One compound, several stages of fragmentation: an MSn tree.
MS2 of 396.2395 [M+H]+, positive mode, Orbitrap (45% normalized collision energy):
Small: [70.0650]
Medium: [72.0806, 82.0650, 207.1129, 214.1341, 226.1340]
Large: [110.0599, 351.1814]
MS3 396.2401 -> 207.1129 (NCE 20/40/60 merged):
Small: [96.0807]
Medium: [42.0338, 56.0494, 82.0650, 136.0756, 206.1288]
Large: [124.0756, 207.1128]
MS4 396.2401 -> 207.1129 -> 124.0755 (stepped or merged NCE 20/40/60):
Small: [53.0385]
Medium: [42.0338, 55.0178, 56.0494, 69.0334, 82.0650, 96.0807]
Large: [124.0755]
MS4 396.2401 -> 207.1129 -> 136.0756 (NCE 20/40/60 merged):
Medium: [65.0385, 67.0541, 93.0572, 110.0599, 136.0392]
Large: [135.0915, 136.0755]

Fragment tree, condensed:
C22H30N5O2+ -(C11H15N3)-> C11H15N2O2+ -(C4H5NO)-> C7H10NO+
C22H30N5O2+ -(C11H15N3)-> C11H15N2O2+ -(C3H5NO)-> C8H10NO+
State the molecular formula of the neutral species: C22H29N5O2. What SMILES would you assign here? CN(C)CCN1CC(C(=O)N2CCN(c3ccnc4ccccc34)CC2)CC1=O.
